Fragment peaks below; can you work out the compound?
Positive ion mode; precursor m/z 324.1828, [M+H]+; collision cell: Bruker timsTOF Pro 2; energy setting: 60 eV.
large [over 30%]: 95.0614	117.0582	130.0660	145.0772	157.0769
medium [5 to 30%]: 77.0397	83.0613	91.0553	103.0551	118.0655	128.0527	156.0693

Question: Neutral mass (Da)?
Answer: 323.1746
Question: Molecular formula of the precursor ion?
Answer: C18H22N5O+
Question: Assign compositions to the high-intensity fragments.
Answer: 157.0769 C10H9N2+, 156.0693 C10H8N2+, 145.0772 C9H9N2+, 95.0614 C5H7N2+, 77.0397 C6H5+
Question: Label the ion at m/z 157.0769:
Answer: C10H9N2+
Question: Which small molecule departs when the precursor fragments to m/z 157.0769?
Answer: C8H13N3O
Question: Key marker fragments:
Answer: 77.0397 = phenyl
Question: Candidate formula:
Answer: C18H21N5O
Question: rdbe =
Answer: 11
Question: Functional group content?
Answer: secondary amine, benzene ring, pyrazole
Question: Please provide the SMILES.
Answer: Cn1nccc1CNC1CCOC1c1ccnn1-c1ccccc1
